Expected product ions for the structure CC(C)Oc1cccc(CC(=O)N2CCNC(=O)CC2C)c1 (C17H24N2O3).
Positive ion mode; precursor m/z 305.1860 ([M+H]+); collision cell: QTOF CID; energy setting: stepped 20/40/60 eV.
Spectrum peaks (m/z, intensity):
77.039 170 C6H5+
79.055 56 C6H7+
86.060 702 C4H8NO+
87.092 43 C4H11N2+
107.050 995 C7H7O+
111.092 115 C6H11N2+
112.076 493 C6H10NO+
129.103 999 C6H13N2O+
149.097 447 C10H13O+
177.103 340 C10H13N2O+
178.087 241 C10H12NO2+
219.150 336 C13H19N2O+
220.134 214 C13H18NO2+
221.132 85
237.160 36 C13H21N2O2+
245.129 97 C14H17N2O2+
263.140 552 C14H19N2O3+
263.176 45 C15H23N2O2+
287.177 110 C17H23N2O2+
305.186 205 C17H25N2O3+
CCS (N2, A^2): 173.2
